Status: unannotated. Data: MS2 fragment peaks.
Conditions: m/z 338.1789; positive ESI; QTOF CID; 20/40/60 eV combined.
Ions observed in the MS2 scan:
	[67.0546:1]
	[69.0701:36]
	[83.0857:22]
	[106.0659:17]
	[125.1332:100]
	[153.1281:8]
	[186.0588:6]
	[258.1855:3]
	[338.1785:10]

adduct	[M+H]+
formula	C18H27NO3S
smiles	CC1CC(C(=O)Nc2ccccc2CS(C)(=O)=O)CC(C)(C)C1
